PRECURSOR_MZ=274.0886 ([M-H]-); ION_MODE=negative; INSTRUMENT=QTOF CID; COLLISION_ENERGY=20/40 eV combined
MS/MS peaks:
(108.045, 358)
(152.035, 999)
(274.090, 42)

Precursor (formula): C15H13FNO3-. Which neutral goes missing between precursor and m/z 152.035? C8H7F. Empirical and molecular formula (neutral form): C15H14FNO3. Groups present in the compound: ester; benzene ring; pyridine; aryl fluoride. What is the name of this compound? 2-(4-fluorophenyl)ethyl 6-methyl-2-oxo-1,2-dihydropyridine-3-carboxylate. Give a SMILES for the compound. Cc1ccc(C(=O)OCCc2ccc(F)cc2)c(=O)[nH]1.
